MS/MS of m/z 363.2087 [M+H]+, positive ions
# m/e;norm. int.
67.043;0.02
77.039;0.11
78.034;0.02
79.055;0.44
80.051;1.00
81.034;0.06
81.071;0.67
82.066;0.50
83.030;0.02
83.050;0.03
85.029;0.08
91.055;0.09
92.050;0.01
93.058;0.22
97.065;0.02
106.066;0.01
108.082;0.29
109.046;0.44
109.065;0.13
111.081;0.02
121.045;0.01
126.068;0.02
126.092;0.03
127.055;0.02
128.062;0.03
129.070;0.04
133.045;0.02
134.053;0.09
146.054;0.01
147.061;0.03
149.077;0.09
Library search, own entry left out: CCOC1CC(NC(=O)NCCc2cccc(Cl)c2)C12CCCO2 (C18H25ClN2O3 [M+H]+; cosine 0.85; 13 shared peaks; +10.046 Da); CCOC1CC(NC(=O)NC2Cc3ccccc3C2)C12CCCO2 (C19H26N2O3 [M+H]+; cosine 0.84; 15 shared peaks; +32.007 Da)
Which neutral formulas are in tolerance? C18H32FO4P (-2.2 ppm), C20H27FN2O3 (+2.4 ppm), C20H30ClF3 (+7.2 ppm), C25H27FO (-8.8 ppm); 42 CHNOPSFCl formulas within 10 ppm
Formula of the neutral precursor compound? C20H27FN2O3
Which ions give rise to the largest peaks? 109.046 C7H6F+; 82.066 C5H8N+; 81.071 C6H9+
How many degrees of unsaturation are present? 8
Q: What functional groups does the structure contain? urea, benzene ring, aryl fluoride
Structure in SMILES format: CCOC1CC(NC(=O)NC2CC(c3cccc(F)c3)C2)C12CCCO2
Instrument: Bruker timsTOF Pro 2
Which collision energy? 60 eV
Collision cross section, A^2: 195.8
